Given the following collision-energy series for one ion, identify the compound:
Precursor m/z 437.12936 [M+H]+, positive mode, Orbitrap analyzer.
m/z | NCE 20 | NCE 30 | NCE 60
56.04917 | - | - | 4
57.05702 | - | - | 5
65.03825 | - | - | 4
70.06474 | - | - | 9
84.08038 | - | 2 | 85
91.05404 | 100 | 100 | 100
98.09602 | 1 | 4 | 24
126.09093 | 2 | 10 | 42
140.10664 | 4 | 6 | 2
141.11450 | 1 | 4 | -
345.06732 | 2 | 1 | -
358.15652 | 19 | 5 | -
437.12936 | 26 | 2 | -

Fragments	126.09093 C7H12NO+; 98.09602 C6H12N+; 91.05404 C7H7+; 84.08038 C5H10N+
Formula	C21H25ClN2O4S
Smiles	O=C(COc1ccc(S(=O)(=O)NCc2ccccc2)cc1Cl)N1CCCCCC1
Name	4-[2-(1-azepanyl)-2-oxoethoxy]-N-benzyl-3-chlorobenzenesulfonamide
